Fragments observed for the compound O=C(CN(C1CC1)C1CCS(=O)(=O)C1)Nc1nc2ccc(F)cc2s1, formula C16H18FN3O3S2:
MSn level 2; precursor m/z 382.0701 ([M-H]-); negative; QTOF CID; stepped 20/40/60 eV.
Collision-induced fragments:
30-100%: 167.009 / 382.071
5-30%: 166.001 / 236.030 / 264.062 / 290.078
0-5%: 147.002
Collision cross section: 189.2
